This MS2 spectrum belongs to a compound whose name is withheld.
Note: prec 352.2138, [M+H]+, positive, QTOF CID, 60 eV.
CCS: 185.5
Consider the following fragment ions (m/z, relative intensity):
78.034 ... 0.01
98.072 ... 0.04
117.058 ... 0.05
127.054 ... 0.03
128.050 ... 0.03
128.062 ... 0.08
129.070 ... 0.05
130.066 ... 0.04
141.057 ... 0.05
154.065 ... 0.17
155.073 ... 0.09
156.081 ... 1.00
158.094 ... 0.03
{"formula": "C20H25N5O", "smiles": "Cc1cc(CN2CCCC(O)(Cc3nncn3C)C2)cc2cccnc12", "name": "3-[(4-methyl-4H-1,2,4-triazol-3-yl)methyl]-1-[(8-methylquinolin-6-yl)methyl]piperidin-3-ol"}
